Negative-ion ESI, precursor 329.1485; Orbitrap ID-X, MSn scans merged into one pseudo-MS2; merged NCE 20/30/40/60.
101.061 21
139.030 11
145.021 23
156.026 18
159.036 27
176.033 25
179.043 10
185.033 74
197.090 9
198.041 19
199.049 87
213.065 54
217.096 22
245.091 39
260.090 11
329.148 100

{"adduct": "[M-H]-", "candidate_formulas": "C16H21F3N2O2 (+0.8 ppm), C13H22F4N2O3 (-2.7 ppm), C13H28ClFN2O2S (+4.2 ppm); 24 CHNOPSFCl formulas within 5 ppm", "formula": "C16H21F3N2O2", "fragments": "245.091 C11H12F3N2O-; 217.096 C10H12F3N2-; 213.065 C10H8F3N2-; 199.049 C9H6F3N2-; 185.033 C8H4F3N2-", "smiles": "CC(C)CC(=O)Nc1cc(C(F)(F)F)ccc1N1CCOCC1"}
